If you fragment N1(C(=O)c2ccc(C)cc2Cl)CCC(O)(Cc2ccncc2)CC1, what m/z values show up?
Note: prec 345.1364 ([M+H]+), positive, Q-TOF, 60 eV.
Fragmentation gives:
{"peaks": {"77.039": [3.4, "C6H5+"],"78.034": [6.4, "C5H4N+"],"79.042": [2.9, "C5H5N+"],"89.039": [9.5, "C7H5+"],"92.050": [4.7, "C6H6N+"],"93.058": [14.2, "C6H7N+"],"94.065": [100.0, "C6H8N+"],"99.000": 4.2,"106.066": [8.2, "C7H8N+"],"125.016": [50.3, "C7H6Cl+"],"153.010": [68.2, "C8H6ClO+"]}}
